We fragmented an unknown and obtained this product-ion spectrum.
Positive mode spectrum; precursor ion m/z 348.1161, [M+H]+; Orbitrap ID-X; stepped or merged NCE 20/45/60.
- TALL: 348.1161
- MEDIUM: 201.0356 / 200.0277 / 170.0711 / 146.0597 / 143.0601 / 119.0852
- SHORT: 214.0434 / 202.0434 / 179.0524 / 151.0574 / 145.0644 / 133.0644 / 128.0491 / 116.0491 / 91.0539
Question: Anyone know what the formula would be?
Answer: C20H17N3OS
Question: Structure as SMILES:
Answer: Cc1ccc(C(=O)CSc2nnc3ccc4ccccc4n23)cc1C
